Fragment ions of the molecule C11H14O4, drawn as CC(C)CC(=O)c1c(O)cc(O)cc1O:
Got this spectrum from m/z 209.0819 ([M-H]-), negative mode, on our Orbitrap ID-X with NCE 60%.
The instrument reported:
81.034|1000
125.061|553
41.003|422
65.003|398
123.082|277
57.034|191
165.092|180
83.014|175
59.014|114
107.014|99
101.061|84
122.037|73
63.024|69
99.081|67
124.017|59
151.004|56
